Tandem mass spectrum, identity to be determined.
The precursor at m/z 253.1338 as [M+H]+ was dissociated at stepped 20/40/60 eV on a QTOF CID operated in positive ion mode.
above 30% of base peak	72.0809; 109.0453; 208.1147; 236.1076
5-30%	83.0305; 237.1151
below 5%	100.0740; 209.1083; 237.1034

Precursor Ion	C13H18FN2O2+
Neutral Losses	H3N (ammonia) to 236.1076, CH3NO (formamide (or NH3 + CO)) to 208.1147
Diagnostic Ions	109.0453 = fluorobenzyl
Formula	C13H17FN2O2
Smiles	CC(C)(CNC(=O)Cc1cccc(F)c1)C(N)=O
